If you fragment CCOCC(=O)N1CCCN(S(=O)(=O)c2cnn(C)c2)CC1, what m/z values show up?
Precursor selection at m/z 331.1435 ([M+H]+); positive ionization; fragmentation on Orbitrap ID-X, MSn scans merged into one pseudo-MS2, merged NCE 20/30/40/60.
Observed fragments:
INTENSE (>30%): 112.0994 [C6H12N2+], 145.0065 [C4H5N2O2S+], 257.1067 [C10H17N4O2S+], 331.1433 [C13H23N4O4S+]. MODERATE (5-30%): 42.0338 [C2H4N+], 57.0572 [C3H7N+], 82.0650 [C5H8N+], 83.0602 [C4H7N2+], 97.0396, 98.0837 [C5H10N2+], 111.0916 [C6H11N2+], 163.0535 [C5H11N2O2S+].
